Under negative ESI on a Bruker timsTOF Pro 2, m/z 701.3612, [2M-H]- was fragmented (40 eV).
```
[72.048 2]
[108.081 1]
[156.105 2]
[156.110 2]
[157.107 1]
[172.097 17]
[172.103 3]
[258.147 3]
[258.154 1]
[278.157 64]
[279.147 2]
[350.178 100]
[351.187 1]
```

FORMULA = C19H26FNO4
SMILES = CC(CCc1ccccc1F)C(=O)N(CCC(=O)O)C1CCOCC1
